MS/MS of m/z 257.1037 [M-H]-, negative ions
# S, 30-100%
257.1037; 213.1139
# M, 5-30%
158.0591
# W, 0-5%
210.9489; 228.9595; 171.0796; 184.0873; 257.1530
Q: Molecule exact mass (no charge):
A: 258.1117
Q: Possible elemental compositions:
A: C10H18ClF3N2 (-0.3 ppm), C13H22OS2 (-0.9 ppm), C12H18O6 (+2.5 ppm), C13H14N4O2 (-2.7 ppm); 8 CHNOPSFCl formulas within 5 ppm
Q: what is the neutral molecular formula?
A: C13H14N4O2
Q: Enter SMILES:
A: O=C(O)C1CCN(c2ccc3nccnc3n2)CC1
Q: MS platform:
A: Orbitrap ID-X
Q: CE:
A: 20% (normalized)
